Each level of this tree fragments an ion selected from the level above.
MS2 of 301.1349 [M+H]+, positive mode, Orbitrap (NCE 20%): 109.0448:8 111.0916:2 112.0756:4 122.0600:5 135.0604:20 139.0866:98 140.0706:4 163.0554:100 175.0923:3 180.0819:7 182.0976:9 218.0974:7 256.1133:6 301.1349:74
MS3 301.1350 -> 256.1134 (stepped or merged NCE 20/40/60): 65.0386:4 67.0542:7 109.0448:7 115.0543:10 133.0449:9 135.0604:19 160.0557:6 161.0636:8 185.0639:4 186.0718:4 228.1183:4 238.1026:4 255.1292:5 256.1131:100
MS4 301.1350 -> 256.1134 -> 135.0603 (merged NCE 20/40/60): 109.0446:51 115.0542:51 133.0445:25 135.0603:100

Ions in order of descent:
C17H18FN2O2+ -(CH3NO)-> C16H15FNO+ -(C7H7NO)-> C9H8F+
1. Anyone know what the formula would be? C17H17FN2O2
2. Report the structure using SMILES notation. O=C(Nc1noc2c1CCCC2)C1CC1c1ccc(F)cc1
